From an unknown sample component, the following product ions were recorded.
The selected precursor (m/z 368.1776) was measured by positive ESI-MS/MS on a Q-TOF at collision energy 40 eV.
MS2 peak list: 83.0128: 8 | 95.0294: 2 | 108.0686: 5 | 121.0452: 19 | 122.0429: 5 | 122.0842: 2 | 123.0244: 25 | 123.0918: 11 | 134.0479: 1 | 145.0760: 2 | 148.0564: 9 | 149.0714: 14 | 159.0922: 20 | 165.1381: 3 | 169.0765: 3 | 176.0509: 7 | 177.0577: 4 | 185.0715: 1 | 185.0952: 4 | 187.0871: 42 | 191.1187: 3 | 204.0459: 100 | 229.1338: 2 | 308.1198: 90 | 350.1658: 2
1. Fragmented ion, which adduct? [M+H]+
2. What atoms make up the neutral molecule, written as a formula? C21H22FN3O2
3. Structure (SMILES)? CC(C)N(C)c1ccccc1NC(=O)Cc1coc(-c2ccc(F)cc2)n1
4. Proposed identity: 2-[2-(4-fluorophenyl)-1,3-oxazol-4-yl]-N-{2-[methyl(propan-2-yl)amino]phenyl}acetamide
